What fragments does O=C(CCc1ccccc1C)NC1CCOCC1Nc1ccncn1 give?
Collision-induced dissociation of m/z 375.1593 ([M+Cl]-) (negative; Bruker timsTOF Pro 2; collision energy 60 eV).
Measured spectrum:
94.040 7 C4H4N3-
120.057 56 C6H6N3-
166.099 17 C8H12N3O-
193.110 100 C9H13N4O-
CCS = 190.1
